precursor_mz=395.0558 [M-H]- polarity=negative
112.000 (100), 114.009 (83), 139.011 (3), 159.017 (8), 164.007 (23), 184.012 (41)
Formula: C14H16ClF3N4O2S
Smiles: O=S(=O)(CCC1CCC1)NCc1nnc2c(Cl)cc(C(F)(F)F)cn12
Instrument: Bruker timsTOF Pro 2
Collision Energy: 60 eV
Ccs: 184.8
